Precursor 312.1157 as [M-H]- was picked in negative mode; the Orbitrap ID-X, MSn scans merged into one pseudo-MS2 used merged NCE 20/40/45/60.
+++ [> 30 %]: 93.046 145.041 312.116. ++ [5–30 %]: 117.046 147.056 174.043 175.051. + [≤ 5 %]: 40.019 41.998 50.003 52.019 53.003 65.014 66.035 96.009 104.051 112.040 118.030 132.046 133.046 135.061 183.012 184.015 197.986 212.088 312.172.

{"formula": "C17H16FN3O2", "smiles": "CN1C(=O)CC(C(=O)Nc2ccncc2)C1c1ccc(F)cc1"}
